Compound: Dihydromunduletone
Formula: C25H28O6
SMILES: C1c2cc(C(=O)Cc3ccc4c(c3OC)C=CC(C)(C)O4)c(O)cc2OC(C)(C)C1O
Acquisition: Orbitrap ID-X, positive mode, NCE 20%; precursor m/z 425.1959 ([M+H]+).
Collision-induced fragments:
177.091[0.197]; 203.107[1.000]; 425.197[0.071]
